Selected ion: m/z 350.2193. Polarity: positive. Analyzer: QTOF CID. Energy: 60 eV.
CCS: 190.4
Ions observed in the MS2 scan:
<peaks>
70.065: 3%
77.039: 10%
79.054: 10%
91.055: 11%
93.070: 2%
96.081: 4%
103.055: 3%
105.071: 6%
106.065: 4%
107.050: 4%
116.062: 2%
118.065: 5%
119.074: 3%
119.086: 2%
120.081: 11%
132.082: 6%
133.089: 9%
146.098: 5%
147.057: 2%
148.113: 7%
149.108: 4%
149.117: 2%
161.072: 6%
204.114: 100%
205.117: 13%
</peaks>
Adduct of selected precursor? [M+H]+. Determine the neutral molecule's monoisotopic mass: 349.2114. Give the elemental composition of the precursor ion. C17H28N5O3+. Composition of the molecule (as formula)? C17H27N5O3. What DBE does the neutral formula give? 7. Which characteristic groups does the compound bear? amide; tertiary amine; piperidine; pyrazole. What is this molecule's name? 3-[1-(1-{[(oxolan-2-yl)methyl]carbamoyl}ethyl)piperidin-3-yl]-1H-pyrazole-5-carboxamide. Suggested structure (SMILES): C1CCOC1CNC(=O)C(C)N1CCCC(c2cc(C(N)=O)[nH]n2)C1.
